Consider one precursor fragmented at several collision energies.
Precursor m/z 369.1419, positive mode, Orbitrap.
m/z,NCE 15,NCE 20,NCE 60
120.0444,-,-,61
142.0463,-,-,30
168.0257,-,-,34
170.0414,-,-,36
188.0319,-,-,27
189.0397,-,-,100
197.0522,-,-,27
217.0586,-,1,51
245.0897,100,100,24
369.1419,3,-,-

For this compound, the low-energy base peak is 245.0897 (C11H12F3N2O+) and the high-energy base peak is 189.0397 (C8H6F3NO+).
{"adduct": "[M+H]+", "formula": "C18H19F3N2O3", "smiles": "COc1ccc(OCCCn2nc(C3CC3)cc(C(F)(F)F)c2=O)cc1"}
